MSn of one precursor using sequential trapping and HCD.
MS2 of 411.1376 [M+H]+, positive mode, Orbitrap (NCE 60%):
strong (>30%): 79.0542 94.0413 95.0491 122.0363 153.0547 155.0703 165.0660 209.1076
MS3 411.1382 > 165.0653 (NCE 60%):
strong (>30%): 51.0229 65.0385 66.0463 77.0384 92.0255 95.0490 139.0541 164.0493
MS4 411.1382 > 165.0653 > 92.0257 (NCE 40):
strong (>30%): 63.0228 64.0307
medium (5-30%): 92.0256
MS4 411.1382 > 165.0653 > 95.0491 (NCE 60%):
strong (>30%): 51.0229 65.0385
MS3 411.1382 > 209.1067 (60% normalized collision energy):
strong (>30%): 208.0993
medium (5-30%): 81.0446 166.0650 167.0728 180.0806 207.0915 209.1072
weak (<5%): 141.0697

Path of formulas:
C22H23N2O4S+ -(C8H10O4S)-> C14H13N2+
1. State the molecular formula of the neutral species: C22H22N2O4S
2. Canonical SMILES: COc1ccc(S(=O)(=O)N2CCN=C2Cc2cccc3ccccc23)cc1OC
